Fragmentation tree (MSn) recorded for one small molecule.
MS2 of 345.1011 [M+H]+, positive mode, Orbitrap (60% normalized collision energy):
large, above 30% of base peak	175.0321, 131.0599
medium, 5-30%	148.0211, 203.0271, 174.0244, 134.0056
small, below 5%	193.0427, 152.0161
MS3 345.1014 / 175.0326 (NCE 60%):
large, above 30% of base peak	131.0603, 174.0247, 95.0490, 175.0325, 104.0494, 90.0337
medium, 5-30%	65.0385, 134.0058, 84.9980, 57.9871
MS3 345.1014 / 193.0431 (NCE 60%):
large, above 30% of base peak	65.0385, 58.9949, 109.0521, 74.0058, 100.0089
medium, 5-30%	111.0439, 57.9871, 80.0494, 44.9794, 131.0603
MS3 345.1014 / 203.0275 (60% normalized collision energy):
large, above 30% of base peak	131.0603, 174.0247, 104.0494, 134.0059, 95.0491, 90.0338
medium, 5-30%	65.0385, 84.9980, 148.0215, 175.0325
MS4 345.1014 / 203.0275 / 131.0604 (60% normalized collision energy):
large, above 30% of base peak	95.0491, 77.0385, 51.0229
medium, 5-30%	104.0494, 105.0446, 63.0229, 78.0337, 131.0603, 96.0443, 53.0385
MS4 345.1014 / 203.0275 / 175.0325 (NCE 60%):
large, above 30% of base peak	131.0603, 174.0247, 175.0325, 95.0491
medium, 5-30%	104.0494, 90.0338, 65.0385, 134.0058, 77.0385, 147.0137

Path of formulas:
C16H17N4O3S+, minus C7H10N2O3 gives C9H7N2S+
C16H17N4O3S+, minus C6H10N2O2 gives C10H7N2OS+, minus C2OS gives C8H7N2+
C16H17N4O3S+, minus C6H10N2O2 gives C10H7N2OS+, minus CO gives C9H7N2S+
Which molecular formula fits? C16H16N4O3S
Tentative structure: CCN(C(=O)c1cccc(Nc2nccs2)c1)C1CC(=O)NC1=O
